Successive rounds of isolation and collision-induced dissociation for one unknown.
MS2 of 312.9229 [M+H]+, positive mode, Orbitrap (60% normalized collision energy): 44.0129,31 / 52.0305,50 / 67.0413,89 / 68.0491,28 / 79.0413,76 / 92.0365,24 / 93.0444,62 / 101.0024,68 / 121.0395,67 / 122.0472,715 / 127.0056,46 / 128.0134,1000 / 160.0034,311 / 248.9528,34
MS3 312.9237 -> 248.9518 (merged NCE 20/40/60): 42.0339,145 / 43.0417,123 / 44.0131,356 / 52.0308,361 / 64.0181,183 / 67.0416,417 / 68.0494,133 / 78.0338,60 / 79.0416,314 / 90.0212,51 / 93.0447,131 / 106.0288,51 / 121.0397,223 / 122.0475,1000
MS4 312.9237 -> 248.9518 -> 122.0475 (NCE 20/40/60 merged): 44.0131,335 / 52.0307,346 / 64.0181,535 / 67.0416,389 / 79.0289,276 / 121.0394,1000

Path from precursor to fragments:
C7H7ClIN2O2+ -(CHClO)-> C6H6IN2O+ -(I)-> C6H6N2O+
Question: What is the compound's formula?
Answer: C7H6ClIN2O2
Question: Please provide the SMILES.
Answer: COC(=O)c1cc(N)nc(Cl)c1I
Question: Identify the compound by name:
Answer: Methyl 6-amino-2-chloro-3-iodoisonicotinate
